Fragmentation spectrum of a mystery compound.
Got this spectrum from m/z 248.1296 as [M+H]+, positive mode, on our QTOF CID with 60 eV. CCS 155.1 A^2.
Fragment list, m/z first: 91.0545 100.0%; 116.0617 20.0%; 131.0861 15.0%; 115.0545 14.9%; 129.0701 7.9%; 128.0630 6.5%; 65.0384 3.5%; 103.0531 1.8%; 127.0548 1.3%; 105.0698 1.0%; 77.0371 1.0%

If [M+H]+ is correct, the neutral compound is 248.1296 - 1.0073 = 247.1223 Da.
10 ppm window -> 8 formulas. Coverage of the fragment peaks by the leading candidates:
C7H17N7OS +3.2 ppm, 60%
C12H14FN5 -4.0 ppm, 98%
C14H17NO3 +6.0 ppm, 98%
C12H19F2NS +6.9 ppm, 60%
C9H15F2N5O -8.7 ppm, 90%
Same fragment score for C14H17NO3 and C12H14FN5; reported formula C14H17NO3 (error +6.0 ppm, RDBE 7).
Here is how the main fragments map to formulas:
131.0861 C10H11+, loss of C4H7NO3
129.0701 C10H9+, loss of C4H9NO3
128.0630 C10H8+, loss of C4H10NO3
116.0617 C9H8+, loss of C5H10NO3
115.0545 C9H7+, loss of C5H11NO3
91.0545 C7H7+, loss of C7H11NO3; benzyl/tropylium
65.0384 C5H5+, loss of C9H13NO3
Candidate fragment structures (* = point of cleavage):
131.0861 *C1CCCc2ccccc21
129.0701 *C1CCCc2ccccc21
116.0617 *CCCc1ccccc1*
115.0545 *CCCc1ccccc1*
ID: COC(=O)CNC(=O)C1CCCc2ccccc21  FORMULA: C14H17NO3
